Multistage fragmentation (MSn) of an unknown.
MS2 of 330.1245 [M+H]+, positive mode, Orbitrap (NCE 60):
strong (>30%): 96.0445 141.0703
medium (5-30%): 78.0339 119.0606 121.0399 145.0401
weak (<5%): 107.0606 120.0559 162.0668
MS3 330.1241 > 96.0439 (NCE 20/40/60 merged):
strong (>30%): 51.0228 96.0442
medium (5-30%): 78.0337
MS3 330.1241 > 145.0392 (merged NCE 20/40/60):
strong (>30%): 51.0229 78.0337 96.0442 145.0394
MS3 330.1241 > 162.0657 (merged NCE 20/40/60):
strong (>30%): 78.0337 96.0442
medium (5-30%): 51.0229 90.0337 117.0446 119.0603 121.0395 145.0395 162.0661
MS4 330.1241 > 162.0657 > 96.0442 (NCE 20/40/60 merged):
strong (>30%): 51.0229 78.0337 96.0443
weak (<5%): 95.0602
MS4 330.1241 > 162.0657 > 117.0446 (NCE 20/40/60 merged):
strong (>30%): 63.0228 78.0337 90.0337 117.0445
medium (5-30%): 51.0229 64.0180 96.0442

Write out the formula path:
C20H16N3O2+ -(C12H11NO)-> C8H5N2O+
C20H16N3O2+ -(C12H8O)-> C8H8N3O+ -(CH3NO)-> C7H5N2+
Provide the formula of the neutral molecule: C20H15N3O2. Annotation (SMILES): O=C(Cc1cccc2ccccc12)Nc1cc(-c2ccccn2)no1. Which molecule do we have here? 2-(NAPHTHALEN-1-YL)-N-[3-(PYRIDIN-2-YL)-1,2-OXAZOL-5-YL]ACETAMIDE.
